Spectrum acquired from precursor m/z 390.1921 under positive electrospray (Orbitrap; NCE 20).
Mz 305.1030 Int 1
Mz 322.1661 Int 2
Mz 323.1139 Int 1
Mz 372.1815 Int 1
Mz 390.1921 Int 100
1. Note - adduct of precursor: [M+H]+
2. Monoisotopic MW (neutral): 389.1852
3. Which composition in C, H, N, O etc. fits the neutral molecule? C22H23N5O2
4. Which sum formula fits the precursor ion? C22H24N5O2+
5. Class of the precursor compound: Phenylpyridines
6. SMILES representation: CC1(C)CN(C(=O)c2ccc(-c3cccc4nc(NC(=O)C5CC5)nn34)cc2)C1
7. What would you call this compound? Solcitinib
